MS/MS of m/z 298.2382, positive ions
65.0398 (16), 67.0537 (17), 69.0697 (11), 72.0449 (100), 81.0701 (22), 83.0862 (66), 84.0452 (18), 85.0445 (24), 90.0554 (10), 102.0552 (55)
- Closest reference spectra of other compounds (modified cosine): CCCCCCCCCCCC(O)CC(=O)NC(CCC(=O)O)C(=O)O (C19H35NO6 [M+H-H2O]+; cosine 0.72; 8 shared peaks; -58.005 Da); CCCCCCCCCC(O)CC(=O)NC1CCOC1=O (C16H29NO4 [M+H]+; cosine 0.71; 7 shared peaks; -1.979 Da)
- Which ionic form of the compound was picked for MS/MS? [M+H]+
- Candidate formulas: C17H31NO3 (+1.8 ppm), C15H28FN5 (-6.6 ppm), C10H28FN7O2 (+7.0 ppm)
- Chemical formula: C17H31NO3
- Formula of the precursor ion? C17H32NO3+
- Top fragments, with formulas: 102.0552 C4H8NO2+; 83.0862 C6H11+; 72.0449 C3H6NO+
- Substructures: amide
- What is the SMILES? CC1CCCC(C(C)NC(=O)CCOC2CCOCC2)C1
- Instrument: Bruker timsTOF Pro 2
- Which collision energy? 60 eV
- Collision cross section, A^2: 182.2
